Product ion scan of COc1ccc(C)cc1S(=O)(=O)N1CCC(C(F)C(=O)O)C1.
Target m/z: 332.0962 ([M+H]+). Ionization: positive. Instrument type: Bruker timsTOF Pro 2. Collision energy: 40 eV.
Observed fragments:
[77.039 : 18, 91.055 : 100, 93.071 : 22, 103.055 : 3, 108.045 : 3, 109.066 : 9, 121.065 : 2, 126.055 : 4, 130.067 : 3, 137.061 : 11, 146.062 : 5, 185.028 : 6]
CCS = 166.9
